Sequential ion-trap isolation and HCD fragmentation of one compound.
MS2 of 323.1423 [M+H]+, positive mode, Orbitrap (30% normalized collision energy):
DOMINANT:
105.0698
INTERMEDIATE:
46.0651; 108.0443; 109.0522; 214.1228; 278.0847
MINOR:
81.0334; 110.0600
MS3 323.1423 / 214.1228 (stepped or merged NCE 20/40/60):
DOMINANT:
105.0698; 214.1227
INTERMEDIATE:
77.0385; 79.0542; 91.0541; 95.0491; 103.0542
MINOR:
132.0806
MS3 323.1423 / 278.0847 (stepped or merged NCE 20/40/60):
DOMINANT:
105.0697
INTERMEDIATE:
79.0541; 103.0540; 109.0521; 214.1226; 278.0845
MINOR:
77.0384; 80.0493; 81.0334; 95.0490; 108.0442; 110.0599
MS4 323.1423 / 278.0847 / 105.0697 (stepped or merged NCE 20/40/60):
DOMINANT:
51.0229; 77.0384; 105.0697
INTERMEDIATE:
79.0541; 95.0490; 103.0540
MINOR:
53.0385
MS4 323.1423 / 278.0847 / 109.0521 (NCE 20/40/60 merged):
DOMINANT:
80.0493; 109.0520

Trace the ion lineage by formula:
C16H23N2O3S+, minus C2H7N gives C14H16NO3S+, minus C6H7NO3S gives C8H9+
C16H23N2O3S+, minus C2H7N gives C14H16NO3S+, minus C8H9O2S gives C6H7NO+
1. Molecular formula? C16H22N2O3S
2. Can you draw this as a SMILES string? CN(C)C(CNS(=O)(=O)CCc1ccccc1)c1ccco1
